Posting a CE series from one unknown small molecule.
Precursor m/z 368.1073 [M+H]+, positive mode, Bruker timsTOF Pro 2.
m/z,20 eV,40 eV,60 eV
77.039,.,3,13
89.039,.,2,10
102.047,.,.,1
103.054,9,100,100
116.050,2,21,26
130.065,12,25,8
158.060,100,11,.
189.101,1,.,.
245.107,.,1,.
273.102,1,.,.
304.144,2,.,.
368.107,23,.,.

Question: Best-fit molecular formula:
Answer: C19H17N3O3S
Question: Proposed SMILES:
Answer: CN(Cc1coc(-c2ccccc2)n1)S(=O)(=O)Cc1ccccc1C#N
